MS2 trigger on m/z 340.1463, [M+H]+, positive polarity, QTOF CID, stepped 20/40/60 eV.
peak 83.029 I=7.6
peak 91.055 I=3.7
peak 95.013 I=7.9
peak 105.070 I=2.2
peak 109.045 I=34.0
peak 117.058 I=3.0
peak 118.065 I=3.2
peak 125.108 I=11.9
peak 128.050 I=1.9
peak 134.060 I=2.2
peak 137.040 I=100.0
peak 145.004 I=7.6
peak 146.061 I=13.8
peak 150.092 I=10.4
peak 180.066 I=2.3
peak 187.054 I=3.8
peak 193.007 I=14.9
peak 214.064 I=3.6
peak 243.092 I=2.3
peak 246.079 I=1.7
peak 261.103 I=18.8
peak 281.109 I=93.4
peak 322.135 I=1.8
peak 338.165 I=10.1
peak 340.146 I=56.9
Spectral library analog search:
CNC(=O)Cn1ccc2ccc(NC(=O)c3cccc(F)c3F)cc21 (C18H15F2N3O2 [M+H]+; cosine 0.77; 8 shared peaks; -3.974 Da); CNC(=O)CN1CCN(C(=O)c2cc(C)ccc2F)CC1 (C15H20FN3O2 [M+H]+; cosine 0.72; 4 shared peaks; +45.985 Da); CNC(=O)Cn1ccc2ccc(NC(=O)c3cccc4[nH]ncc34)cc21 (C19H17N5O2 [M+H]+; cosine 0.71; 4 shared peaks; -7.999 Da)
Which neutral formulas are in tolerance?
C8H21ClF3N7O2 (-2.1 ppm), C19H18FN3O2 (+2.1 ppm), C11H22F5N3OS (-4.0 ppm), C13H20F3N3O4 (-4.6 ppm), C9H22ClN9OS (+9.9 ppm); 52 CHNOPSFCl formulas within 10 ppm
Assigned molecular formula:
C19H18FN3O2
Assigned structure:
c1cc2ccc(NC(=O)c3cc(C)ccc3F)cc2n1CC(=O)NC
